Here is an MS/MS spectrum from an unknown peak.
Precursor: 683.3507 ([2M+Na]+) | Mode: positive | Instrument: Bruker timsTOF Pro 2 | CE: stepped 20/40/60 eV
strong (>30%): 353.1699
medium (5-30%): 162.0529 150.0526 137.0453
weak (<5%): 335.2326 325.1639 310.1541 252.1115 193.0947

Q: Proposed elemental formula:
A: C16H22N6O2
Q: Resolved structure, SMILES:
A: CNC(=O)CC1(O)CCCN(c2nnnn2-c2ccc(C)cc2)C1
